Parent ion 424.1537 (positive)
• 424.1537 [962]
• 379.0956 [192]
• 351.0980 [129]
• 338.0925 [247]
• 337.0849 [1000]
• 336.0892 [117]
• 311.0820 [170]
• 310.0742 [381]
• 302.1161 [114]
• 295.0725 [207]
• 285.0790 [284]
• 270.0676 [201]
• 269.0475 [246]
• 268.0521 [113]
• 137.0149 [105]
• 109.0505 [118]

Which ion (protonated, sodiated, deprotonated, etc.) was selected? [M+H]+. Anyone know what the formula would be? C22H22ClN5O2. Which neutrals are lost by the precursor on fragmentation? C2H7N (dimethylamine or ethylamine) to 379.0956. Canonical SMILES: CCNC(=O)CC1N=C(c2ccc(Cl)cc2)c2cc(OC)ccc2-n2c(C)nnc21. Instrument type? Orbitrap ID-X. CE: merged NCE 20/45/60.
